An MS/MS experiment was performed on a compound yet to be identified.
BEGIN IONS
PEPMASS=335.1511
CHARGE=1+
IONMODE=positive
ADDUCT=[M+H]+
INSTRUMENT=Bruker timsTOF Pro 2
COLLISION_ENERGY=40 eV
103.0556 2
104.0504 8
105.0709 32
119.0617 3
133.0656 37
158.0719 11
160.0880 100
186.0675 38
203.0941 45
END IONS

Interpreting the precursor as [M+H]+ gives M = 335.1511 - 1.0073, i.e. 334.1438 Da.
Exam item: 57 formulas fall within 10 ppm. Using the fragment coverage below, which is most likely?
C12H18N10S +0.5 ppm, 100%
C19H18N4O2 +2.5 ppm, 100%
C14H19ClN8 +5.1 ppm, 100%
Coverage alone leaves C19H18N4O2 and C12H18N10S tied. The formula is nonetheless C19H18N4O2 (+2.5 ppm, RDBE 13).
Fragment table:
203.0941 C10H11N4O+, loss of C9H8O
186.0675 C10H8N3O+, loss of C9H11NO
160.0880 C9H10N3+, loss of C10H9NO2
158.0719 C9H8N3+, loss of C10H11NO2
133.0656 C9H9O+, loss of C10H10N4O
105.0709 C8H9+, loss of C11H10N4O2
104.0504 C7H6N+, loss of C12H13N3O2
With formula C19H18N4O2, the structure that explains the spectrum is Cn1cnc(-c2ccc(C(=O)NC3CCOc4ccccc43)cc2)n1.
